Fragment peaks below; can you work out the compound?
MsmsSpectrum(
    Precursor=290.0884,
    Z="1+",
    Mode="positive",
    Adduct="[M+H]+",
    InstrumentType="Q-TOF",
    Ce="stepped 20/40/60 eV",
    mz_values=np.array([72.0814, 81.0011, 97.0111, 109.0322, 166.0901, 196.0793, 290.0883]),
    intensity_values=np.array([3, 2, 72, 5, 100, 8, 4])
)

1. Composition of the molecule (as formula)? C12H19NO3S2
2. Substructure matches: amide; thiophene
3. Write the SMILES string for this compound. CCS(=O)(=O)CC(C)N(C)C(=O)Cc1cccs1
4. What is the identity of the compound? N-[1-(ethanesulfonyl)propan-2-yl]-N-methyl-2-(thiophen-2-yl)acetamide
